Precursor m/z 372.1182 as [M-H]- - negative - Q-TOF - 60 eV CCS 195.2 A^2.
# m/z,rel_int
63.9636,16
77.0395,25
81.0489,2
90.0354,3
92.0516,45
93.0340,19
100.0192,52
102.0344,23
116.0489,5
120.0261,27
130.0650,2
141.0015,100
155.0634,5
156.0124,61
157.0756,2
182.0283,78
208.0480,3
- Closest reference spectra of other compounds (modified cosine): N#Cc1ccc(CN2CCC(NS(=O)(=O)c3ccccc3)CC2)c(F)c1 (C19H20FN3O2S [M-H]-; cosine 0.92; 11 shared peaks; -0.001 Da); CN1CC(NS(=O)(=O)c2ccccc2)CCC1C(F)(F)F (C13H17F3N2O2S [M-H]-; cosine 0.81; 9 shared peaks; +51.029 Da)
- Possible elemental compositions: C19H20FN3O2S (-1.5 ppm), C21H21ClFNO2 (+2.7 ppm), C12H20FN9S2 (-3.3 ppm); 102 CHNOPSFCl formulas within 10 ppm
- What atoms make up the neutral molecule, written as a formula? C19H20FN3O2S
- Assigned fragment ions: 182.0283 C8H8NO2S-, 156.0124 C6H6NO2S-, 141.0015 C6H5O2S-, 120.0261 C7H3FN-, 100.0192 C7H2N-
- Substructures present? tertiary amine, nitrile, sulfonamide, benzene ring, piperidine, aryl fluoride
- Structure, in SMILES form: N#Cc1ccc(F)c(CN2CCC(NS(=O)(=O)c3ccccc3)CC2)c1
